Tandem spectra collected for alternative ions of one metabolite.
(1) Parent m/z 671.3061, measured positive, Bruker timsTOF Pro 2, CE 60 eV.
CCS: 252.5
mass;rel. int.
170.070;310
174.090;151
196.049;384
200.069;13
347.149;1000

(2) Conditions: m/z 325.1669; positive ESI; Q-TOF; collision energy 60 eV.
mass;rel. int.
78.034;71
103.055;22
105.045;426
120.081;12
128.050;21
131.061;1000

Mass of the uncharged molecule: 324.1584 from 671.3061 as [2M+Na]+, 324.1596 from 325.1669 as [M+H]+.
formula	C18H20N4O2
fragments	from the [2M+Na]+ precursor, 347.149 C18H20N4NaO2+, 196.049 C9H7N3NaO+, 174.090 C9H13NNaO+
smiles	COC(CNC(=O)NCc1cn2ccccc2n1)c1ccccc1
